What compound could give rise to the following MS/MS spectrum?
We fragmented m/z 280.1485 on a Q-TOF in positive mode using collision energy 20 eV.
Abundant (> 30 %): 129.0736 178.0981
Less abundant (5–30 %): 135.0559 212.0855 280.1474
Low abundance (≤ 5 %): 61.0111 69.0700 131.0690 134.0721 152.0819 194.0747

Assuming [M+H]+, what neutral mass results? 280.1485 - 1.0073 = 279.1412 Da.
Of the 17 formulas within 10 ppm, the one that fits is C14H21N3OS (+2.5 ppm, RDBE 6).
Consistent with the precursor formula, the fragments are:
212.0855 C9H14N3OS+, loss of C5H8
178.0981 C9H12N3O+, loss of C5H10S
135.0559 C7H7N2O+, loss of C7H15NS
129.0736 C7H13S+, loss of C7H9N3O
61.0111 C2H5S+, loss of C12H17N3O
Confirmed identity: N-[2-(cyclopentylsulfanyl)ethyl]-5-cyclopropyl-1H-pyrazole-3-carboxamide, C14H21N3OS, O=C(NCCSC1CCCC1)c1cc(C2CC2)[nH]n1
